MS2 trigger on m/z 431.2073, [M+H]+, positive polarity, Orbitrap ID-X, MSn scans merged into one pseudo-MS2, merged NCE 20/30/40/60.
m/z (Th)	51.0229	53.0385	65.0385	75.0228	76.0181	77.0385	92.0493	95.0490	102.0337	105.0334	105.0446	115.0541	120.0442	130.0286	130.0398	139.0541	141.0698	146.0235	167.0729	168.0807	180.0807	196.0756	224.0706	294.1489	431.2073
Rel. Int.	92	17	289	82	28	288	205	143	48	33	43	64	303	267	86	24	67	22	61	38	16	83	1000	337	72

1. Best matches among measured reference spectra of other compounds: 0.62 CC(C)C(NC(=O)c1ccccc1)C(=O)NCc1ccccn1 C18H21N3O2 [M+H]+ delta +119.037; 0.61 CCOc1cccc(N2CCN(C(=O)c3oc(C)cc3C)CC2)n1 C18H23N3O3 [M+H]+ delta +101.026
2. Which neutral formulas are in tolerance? C20H27ClN8O (+0.9 ppm), C25H26N4O3 (-1.1 ppm), C22H32F2O4S (+2.5 ppm), C20H29F3N4OS (-3.2 ppm), C15H27ClF4N8 (+3.9 ppm); 67 CHNOPSFCl formulas within 5 ppm
3. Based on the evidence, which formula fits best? C25H26N4O3
4. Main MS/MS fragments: 294.1489 C19H20NO2+, 224.0706 C14H10NO2+, 130.0286 C8H4NO+, 120.0442 C7H6NO+, 95.0490 C6H7O+, 92.0493 C6H6N+, 77.0385 C6H5+, 65.0385 C5H5+
5. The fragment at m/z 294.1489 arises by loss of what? C6H7N3O
6. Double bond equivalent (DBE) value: 15
7. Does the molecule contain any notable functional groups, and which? amide, lactam, aniline nitrogen, benzene ring, pyridine
8. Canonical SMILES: CCCCCOc1ccc(C2Nc3ccccc3C(=O)N2NC(=O)c2ccncc2)cc1
